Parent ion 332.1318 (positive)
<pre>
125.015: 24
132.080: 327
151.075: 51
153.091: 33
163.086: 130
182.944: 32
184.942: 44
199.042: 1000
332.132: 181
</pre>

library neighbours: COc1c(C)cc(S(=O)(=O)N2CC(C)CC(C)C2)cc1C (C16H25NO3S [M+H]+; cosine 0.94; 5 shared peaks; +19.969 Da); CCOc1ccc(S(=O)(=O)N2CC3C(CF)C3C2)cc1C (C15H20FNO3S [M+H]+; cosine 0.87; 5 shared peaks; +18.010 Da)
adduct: [M+H]+
candidate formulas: C18H21NO3S (+0.9 ppm), C12H27Cl2N3OS (-2.0 ppm), C13H28Cl2NO2P (+3.2 ppm), C13H22ClN5OS (+3.5 ppm), C12H22N5O2PS (+4.0 ppm); 28 CHNOPSFCl formulas within 5 ppm
formula: C18H21NO3S
fragments: 199.042 C9H11O3S+; 132.080 C9H10N+
smiles: CCOc1ccc(S(=O)(=O)N2CCc3ccccc3C2)cc1C
instrument: Orbitrap ID-X
collision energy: NCE 20
